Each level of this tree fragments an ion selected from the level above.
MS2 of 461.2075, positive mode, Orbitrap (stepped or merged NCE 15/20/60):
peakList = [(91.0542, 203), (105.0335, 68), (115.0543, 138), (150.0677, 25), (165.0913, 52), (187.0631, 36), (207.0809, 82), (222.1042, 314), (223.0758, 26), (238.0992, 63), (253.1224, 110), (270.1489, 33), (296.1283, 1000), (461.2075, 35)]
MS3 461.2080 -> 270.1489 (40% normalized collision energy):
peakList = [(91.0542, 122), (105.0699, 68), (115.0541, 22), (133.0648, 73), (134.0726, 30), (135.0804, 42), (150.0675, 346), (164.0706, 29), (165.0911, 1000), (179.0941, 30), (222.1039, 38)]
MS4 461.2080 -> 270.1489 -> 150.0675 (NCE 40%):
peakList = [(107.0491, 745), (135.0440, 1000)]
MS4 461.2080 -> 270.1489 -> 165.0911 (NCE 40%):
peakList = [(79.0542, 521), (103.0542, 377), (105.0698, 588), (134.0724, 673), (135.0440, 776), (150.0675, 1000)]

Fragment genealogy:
C27H29N2O5+ -(C10H9NO3)-> C17H20NO2+ -(C8H10N)-> C9H10O2+
C27H29N2O5+ -(C10H9NO3)-> C17H20NO2+ -(C7H7N)-> C10H13O2+
Question: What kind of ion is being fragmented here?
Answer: [M+H]+
Question: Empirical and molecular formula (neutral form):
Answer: C27H28N2O5
Question: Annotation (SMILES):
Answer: COc1cc2c(cc1OC)C(c1ccccc1)N(C(=O)NC(Cc1ccccc1)C(=O)O)CC2
